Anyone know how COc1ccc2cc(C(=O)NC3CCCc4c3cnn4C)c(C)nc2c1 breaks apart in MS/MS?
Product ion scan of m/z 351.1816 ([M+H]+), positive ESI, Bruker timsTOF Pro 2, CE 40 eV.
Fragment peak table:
+++ [above 30% of base peak]:
172.077 [C11H10NO+] 200.072 [C12H10NO2+] 217.098 [C12H13N2O2+]
++ [5-30%]:
135.093 [C8H11N2+]
+ [below 5%]:
157.053
